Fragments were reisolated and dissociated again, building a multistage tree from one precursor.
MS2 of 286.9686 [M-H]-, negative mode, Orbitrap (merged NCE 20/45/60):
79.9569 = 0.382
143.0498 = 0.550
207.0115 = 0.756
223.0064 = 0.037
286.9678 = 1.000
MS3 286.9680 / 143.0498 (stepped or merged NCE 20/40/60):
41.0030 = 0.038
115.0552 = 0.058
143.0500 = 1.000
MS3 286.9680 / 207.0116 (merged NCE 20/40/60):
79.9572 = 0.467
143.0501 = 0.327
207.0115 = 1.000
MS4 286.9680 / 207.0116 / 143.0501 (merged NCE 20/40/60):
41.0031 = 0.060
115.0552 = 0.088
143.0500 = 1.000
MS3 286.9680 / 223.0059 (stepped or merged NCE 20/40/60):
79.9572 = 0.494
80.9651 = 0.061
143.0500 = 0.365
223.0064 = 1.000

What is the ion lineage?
C10H7O6S2-, minus O3S gives C10H7O3S-
- Formula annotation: C10H8O6S2
- Resolved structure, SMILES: O=S(=O)(O)c1cccc2c(S(=O)(=O)O)cccc12
- Proper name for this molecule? 1,5-NAPHTHALENEDISULFONIC ACID
